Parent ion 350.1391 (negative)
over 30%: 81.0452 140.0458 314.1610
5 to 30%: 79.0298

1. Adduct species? [M+Cl]-
2. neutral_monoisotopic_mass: 315.1695
3. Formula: C16H21N5O2
4. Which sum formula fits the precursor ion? C16H21ClN5O2-
5. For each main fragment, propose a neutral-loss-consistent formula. 314.1610 C16H20N5O2-; 81.0452 C4H5N2-; 79.0298 C4H3N2-
6. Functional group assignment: piperidine, pyrrolidine, pyrazole, pyrimidine
7. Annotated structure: Cc1cnn(C2CC3CCC(C2)N3c2cc(=O)n(C)c(=O)[nH]2)c1
8. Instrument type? Orbitrap ID-X
9. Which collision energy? 60% (normalized)
